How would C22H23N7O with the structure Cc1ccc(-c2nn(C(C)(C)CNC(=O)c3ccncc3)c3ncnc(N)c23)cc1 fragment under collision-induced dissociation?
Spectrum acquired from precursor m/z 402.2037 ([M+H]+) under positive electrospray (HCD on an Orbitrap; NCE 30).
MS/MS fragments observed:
strong (>30%): 226.109
medium (5-30%): 177.103
